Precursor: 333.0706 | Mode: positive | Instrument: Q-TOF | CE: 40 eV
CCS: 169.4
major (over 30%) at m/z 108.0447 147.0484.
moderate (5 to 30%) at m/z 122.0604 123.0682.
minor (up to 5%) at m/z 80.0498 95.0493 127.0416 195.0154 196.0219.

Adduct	[M+H]+
Formula	C16H13FN2O3S
Smiles	COc1ccc(NS(=O)(=O)c2ccc(F)c3ncccc23)cc1
